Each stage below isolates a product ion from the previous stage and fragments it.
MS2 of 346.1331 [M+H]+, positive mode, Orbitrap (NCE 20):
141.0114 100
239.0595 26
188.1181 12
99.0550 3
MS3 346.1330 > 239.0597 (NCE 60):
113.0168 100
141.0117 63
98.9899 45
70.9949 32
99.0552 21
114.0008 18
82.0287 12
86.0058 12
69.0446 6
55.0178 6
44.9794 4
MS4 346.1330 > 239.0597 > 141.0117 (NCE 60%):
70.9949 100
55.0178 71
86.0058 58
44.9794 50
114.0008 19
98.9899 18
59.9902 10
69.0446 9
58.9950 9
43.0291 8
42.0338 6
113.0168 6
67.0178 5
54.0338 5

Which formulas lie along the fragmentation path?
C16H20N5O2S+ -(C7H9N)-> C9H11N4O2S+ -(C4H6N2O)-> C5H5N2OS+
FORMULA	C16H19N5O2S
SMILES	CC(CC(=O)Nc1ccccc1C)=NNC(=O)Cc1csc(N)n1
